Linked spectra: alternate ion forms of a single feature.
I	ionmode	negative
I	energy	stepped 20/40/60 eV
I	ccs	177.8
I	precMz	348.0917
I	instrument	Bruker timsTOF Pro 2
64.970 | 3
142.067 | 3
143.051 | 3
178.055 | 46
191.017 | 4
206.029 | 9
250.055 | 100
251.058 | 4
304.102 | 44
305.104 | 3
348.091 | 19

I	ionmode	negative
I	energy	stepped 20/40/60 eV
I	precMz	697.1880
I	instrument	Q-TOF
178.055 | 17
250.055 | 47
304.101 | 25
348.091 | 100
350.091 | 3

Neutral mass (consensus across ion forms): 349.0990 from 348.0917 as [M-H]-, 349.0976 from 697.1880 as [2M-H]-
Formula: C17H19NO5S
Fragments: from the [2M-H]- precursor, 348.091 C17H18NO5S-; 304.101 C16H18NO3S-; 250.055 C12H12NO3S-; 178.055 C6H12NO3S-
Smiles: O=C(O)c1cc(S(=O)(=O)NCCOC2CCC2)cc2ccccc12
